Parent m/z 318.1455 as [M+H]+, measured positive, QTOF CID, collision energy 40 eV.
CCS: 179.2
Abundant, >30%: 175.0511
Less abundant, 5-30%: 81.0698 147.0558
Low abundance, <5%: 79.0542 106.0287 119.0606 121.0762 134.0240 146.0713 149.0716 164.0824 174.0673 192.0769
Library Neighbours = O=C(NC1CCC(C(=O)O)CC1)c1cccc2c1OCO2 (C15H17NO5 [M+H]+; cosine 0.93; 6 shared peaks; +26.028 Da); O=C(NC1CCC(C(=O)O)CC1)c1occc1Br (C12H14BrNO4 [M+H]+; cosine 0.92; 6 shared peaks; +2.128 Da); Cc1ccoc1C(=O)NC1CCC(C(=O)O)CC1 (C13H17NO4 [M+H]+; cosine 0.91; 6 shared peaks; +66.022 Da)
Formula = C16H19N3O4
Fragments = 175.0511 C9H7N2O2+, 147.0558 C8H7N2O+, 81.0698 C6H9+
Groups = carboxylic acid; amide; furan; pyrazole
Smiles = Cn1cc(C(=O)NC2CCC(C(=O)O)CC2)c(-c2ccco2)n1
